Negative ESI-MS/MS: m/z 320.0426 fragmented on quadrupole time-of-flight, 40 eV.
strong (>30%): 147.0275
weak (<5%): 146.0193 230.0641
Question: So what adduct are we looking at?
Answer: [M-H]-
Question: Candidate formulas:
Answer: C15H15NO3S2 (+1.7 ppm), C10H10F3N5O2S (-2.7 ppm), C11H15NO8S (-6.1 ppm), C18H9ClFN3 (+9.3 ppm); 76 CHNOPSFCl formulas within 10 ppm
Question: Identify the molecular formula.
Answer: C15H15NO3S2
Question: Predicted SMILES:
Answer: Cc1c(C(=O)NC2(C(=O)O)CCSC2)sc2ccccc12
